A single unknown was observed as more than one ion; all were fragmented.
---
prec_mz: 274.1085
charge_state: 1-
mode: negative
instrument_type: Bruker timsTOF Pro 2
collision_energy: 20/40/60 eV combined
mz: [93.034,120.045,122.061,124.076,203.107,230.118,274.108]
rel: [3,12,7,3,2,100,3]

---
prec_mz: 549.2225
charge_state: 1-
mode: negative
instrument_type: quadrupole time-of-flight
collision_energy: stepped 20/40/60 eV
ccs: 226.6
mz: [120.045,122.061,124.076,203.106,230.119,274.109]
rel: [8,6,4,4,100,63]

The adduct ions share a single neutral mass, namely 275.1158 from 274.1085 as [M-H]-; 275.1149 from 549.2225 as [2M-H]-.
Formula: C15H17NO4
Fragments: from the [M-H]- precursor, 230.118 C14H16NO2-, 124.076 C7H10NO-, 122.061 C7H8NO-, 120.045 C7H6NO-, 93.034 C6H5O-
Smiles: C1C(C(=O)N2CCc3occc3C2C(=O)O)CC2CC12
